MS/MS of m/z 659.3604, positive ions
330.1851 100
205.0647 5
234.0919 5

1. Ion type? [2M+H]+
2. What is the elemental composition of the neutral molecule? C15H27N3O3S
3. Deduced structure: NS(=O)(=O)CC1CCN(C(=O)NCC2(C3CC3)CCC2)CC1
4. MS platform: Bruker timsTOF Pro 2
5. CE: 20 eV
6. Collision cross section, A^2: 248.9
